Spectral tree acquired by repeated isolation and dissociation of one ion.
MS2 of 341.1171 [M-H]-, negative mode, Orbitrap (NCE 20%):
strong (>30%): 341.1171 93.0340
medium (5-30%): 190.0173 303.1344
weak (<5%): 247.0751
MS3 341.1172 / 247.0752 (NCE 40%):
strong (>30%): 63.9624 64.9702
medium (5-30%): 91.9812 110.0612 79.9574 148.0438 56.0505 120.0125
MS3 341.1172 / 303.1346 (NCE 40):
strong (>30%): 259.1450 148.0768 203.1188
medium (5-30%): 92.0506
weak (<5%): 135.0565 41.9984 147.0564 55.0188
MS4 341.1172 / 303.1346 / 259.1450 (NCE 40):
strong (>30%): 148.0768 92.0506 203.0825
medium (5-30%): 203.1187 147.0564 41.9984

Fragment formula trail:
C15H21N2O5S-, minus C6H6O gives C9H15N2O4S-
Composition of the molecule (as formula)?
C15H22N2O5S
Candidate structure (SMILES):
CN(CCOc1ccccc1)S(=O)(=O)N1CCC(C(=O)O)CC1
